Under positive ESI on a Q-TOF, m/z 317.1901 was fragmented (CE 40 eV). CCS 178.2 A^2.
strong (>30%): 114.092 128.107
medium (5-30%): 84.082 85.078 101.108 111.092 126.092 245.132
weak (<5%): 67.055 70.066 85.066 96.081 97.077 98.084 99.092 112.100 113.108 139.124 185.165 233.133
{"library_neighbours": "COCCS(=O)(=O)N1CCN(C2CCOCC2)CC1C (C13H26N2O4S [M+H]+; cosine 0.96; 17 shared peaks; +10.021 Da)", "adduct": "[M+H]+", "formula": "C15H28N2O3S", "smiles": "CC1CN(C2CCOCC2)CCN1S(=O)(=O)CCC1CC1"}
